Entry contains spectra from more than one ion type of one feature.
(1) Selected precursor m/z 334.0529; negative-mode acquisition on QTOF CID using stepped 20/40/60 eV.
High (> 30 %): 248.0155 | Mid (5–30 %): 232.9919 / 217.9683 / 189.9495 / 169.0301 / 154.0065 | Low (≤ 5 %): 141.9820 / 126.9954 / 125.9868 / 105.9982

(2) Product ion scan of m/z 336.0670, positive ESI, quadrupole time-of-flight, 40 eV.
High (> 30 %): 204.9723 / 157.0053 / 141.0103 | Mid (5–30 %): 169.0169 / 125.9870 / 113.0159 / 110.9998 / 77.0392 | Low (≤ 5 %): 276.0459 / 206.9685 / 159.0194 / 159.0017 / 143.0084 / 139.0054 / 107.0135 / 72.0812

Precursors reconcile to 335.0602 from 334.0529 as [M-H]-; 335.0597 from 336.0670 as [M+H]+.
FORMULA: C13H18ClNO5S
FRAGMENTS: from the [M-H]- precursor, 248.0155 C9H11ClNO3S-; 217.9683 C7H5ClNO3S-; 189.9495 C6H3ClO3S-
SMILES: CCN(C(C)CC(=O)O)S(=O)(=O)c1ccc(OC)c(Cl)c1
